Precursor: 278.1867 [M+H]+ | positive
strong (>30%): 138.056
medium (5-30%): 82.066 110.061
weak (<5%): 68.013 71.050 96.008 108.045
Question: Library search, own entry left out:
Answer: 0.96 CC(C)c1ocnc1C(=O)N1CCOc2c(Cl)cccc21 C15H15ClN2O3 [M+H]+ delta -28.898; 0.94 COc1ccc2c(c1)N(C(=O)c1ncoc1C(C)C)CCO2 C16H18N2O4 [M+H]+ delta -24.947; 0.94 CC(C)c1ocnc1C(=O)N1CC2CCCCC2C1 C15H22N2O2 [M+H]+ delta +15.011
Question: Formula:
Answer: C15H23N3O2
Question: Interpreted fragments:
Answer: 138.056 C7H8NO2+, 110.061 C6H8NO+, 96.008 C4H2NO2+, 82.066 C5H8N+
Question: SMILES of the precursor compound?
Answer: CC(C)c1ocnc1C(=O)N(CCC#N)CC(C)(C)C
Question: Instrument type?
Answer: Bruker timsTOF Pro 2
Question: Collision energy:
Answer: 40 eV
Question: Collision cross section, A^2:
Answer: 164.1
